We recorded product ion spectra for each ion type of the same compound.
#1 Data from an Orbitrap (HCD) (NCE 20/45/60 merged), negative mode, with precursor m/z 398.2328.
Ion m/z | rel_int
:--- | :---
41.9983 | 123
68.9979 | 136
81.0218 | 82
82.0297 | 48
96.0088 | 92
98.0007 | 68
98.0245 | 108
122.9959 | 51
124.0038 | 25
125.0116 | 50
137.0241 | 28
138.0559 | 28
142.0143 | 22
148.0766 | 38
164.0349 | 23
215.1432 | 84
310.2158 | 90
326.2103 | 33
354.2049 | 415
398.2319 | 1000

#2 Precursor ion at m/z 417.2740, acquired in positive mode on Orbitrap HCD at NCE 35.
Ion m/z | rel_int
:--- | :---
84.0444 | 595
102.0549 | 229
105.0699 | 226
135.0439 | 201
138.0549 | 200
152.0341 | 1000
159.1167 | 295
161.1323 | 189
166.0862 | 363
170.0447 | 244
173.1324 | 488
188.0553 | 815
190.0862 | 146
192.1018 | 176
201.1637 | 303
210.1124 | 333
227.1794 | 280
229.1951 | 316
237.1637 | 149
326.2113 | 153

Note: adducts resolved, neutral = 399.2401 from 398.2328 as [M-H]-, 399.2402 from 417.2740 as [M+NH4]+.
1. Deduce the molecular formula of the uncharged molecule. C24H33NO4
2. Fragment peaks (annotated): from the [M-H]- precursor, 310.2158 C21H28NO-; 98.0245 C4H4NO2-; 96.0088 C4H2NO2-; 68.9979 C3HO2-; 41.9983 CNO-
3. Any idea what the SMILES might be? CC=CC=CC1C=CC2CC(C)CCC2C1(C)C(O)=C1C(=O)NC(C(C)O)C1=O
4. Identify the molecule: Altersetin
